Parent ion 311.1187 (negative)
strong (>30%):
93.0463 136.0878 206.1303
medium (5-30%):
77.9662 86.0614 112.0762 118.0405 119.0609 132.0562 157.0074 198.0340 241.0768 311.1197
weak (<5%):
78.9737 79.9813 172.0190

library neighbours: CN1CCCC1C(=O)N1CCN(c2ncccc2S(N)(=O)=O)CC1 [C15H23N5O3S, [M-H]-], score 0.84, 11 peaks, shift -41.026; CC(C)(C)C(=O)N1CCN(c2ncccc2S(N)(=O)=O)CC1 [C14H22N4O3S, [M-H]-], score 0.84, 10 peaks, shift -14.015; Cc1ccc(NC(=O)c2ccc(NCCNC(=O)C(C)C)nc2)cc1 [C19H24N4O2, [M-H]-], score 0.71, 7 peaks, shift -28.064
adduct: [M-H]-
neutral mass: 312.1256
formula: C13H20N4O3S
fragments: 241.0768 C9H13N4O2S-; 206.1303 C11H16N3O-; 198.0340 C7H8N3O2S-; 157.0074 C5H5N2O2S-; 119.0609 C7H7N2-; 93.0463 C5H5N2-; 86.0614 C4H8NO-; 77.9662 NO2S-
smiles: CC(C)C(=O)N1CCN(c2ncccc2S(N)(=O)=O)CC1
instrument: Bruker timsTOF Pro 2
collision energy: 40 eV
ccs: 174.2
